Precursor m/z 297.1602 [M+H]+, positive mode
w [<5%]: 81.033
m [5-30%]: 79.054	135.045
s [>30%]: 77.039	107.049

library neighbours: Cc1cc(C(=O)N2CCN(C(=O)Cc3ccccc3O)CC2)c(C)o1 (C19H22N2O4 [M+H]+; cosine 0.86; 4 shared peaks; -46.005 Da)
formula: C18H20N2O2
precursor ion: C18H21N2O2+
fragments: 135.045 C8H7O2+, 107.049 C7H7O+, 79.054 C6H7+, 77.039 C6H5+
name: 3-methyl-5-(4-phenylpiperazine-1-carbonyl)phenol
smiles: Cc1cc(O)cc(C(=O)N2CCN(c3ccccc3)CC2)c1
instrument: Bruker timsTOF Pro 2
collision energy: 60 eV
ccs: 177.0
